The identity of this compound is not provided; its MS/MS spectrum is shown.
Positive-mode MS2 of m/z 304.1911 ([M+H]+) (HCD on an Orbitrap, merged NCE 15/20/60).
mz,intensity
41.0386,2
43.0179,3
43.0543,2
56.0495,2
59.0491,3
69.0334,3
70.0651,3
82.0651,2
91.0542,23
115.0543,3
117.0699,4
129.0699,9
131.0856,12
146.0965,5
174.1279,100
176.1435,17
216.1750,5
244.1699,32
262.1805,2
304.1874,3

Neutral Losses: C2H4O2 (acetic acid) to 244.1699
Diagnostic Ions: 91.0542 = benzyl/tropylium
Formula: C18H25NO3
Rdbe: 7
Smiles: O=C(N1CCCCC(c2ccccc2)C1)C(C)(C)OC(C)=O
Name: 2-methyl-1-oxo-1-(3-phenylazepan-1-yl)propan-2-yl acetate
